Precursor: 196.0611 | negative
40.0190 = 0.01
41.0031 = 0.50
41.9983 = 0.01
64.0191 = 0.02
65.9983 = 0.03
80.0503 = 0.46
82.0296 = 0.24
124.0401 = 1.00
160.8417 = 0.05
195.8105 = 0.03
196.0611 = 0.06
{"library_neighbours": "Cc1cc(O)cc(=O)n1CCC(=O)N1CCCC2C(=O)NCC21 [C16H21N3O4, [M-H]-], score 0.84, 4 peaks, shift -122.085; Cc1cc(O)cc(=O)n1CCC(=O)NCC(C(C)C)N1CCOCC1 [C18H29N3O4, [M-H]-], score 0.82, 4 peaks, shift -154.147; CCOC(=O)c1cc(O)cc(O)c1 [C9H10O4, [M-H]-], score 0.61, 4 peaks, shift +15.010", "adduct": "[M-H]-", "neutral_mass": "197.0688", "candidate_formulas": "C7H13F2NOS (-1.1 ppm), C9H11NO4 (-2.2 ppm), C10H12FNS (+4.7 ppm)", "formula": "C9H11NO4", "precursor_ion": "C9H10NO4-", "fragments": "124.0401 C6H6NO2-; 82.0296 C4H4NO-; 80.0503 C5H6N-; 41.0031 C2HO-", "rdbe": "5", "class": "Pyridines and derivatives", "smiles": "c1(O)cc(C)n(CCC(=O)O)c(=O)c1", "instrument": "Orbitrap ID-X, MSn scans merged into one pseudo-MS2", "collision_energy": "NCE 15/20/40/60 merged"}
